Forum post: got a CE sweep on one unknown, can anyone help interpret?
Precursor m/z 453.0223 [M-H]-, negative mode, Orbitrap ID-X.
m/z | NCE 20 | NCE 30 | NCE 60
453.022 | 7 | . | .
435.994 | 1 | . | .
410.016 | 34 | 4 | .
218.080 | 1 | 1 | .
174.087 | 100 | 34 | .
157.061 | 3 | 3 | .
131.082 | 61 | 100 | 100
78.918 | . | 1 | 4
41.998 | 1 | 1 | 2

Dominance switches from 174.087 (C6H12N3O3-) to 131.082 (C5H11N2O2-) across the collision energy range.
FORMULA	C17H19BrN4O4S
SMILES	NC(=O)NCCCC(NC(=O)Cc1csc(-c2cccc(Br)c2)n1)C(=O)O
